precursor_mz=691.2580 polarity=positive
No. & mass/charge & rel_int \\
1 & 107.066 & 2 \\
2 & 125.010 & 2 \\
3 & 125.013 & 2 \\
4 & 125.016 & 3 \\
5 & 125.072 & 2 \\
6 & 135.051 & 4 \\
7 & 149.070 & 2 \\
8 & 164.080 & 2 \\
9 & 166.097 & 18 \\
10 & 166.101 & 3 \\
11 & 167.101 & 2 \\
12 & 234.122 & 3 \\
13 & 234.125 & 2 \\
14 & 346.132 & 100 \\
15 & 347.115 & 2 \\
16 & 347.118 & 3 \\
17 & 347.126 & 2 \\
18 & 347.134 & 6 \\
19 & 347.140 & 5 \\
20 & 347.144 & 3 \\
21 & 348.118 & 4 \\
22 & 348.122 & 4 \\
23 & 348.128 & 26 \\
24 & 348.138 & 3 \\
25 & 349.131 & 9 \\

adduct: [2M+H]+
formula: C18H20ClN3O2
diagnostic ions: 125.016 = chlorobenzyl
smiles: Cn1nc2c(cc1=O)CN(C(=O)CCCc1ccccc1Cl)CC2
instrument: Bruker timsTOF Pro 2
collision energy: 60 eV
ccs: 251.6
